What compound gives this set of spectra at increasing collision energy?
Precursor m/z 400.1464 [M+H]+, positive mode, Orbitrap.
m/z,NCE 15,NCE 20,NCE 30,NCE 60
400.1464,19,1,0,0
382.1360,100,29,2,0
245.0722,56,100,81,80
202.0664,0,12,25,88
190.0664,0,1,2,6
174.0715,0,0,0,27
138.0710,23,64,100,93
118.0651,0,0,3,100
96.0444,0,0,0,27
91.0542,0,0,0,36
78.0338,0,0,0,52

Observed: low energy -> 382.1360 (C21H18F2N3O2+) base peak; high energy -> 118.0651 (C8H8N+) base peak.
{"fragments": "382.1360 C21H18F2N3O2+; 245.0722 C13H10FN2O2+; 202.0664 C12H9FNO+; 174.0715 C11H9FN+; 138.0710 C8H9FN+; 118.0651 C8H8N+; 96.0444 C5H6NO+; 91.0542 C7H7+", "formula": "C21H19F2N3O3", "smiles": "n1cccc(Oc2ccc(CNC(=O)NCC(O)c3ccc(F)cc3)cc2F)c1"}
